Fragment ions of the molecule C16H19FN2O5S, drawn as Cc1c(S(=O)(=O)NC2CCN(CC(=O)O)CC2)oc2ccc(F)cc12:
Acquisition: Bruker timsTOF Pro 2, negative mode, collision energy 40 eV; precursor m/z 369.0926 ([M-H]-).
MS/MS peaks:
325.103 / 0.23
311.085 / 0.10
268.044 / 0.08
228.013 / 0.37
213.002 / 0.15
177.072 / 0.25
165.036 / 0.05
163.057 / 0.15
163.044 / 0.84
149.041 / 1.00
135.026 / 0.04
121.045 / 0.36
CCS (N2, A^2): 197.2
